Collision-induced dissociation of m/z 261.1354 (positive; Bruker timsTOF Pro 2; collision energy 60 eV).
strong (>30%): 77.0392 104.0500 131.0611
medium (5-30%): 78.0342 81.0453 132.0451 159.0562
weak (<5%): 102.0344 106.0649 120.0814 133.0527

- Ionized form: [M+H]+
- Elemental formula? C13H16N4O2
- Canonical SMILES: c1(C)c(C(=O)NC(C)C(=O)NC)ccc2cncn12
